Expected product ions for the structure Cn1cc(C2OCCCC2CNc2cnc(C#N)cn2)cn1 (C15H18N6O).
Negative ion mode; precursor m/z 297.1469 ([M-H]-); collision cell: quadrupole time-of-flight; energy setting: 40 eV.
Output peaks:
92.025 , 20
107.024 , 5
119.036 , 100
130.029 , 3
132.045 , 55
165.104 , 9
171.070 , 3
297.143 , 27
CCS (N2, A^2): 183.2
